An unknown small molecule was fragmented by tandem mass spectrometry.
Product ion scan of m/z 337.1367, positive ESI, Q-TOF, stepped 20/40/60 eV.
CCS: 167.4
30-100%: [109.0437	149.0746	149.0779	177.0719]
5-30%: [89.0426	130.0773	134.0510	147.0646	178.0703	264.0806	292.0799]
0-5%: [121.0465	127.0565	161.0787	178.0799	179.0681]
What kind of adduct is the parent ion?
[M+H]+
Which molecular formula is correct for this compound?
C17H21FN2O2S
Can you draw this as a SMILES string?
CN(C)C(=O)C1CSCN1C(=O)C1(Cc2ccccc2F)CC1
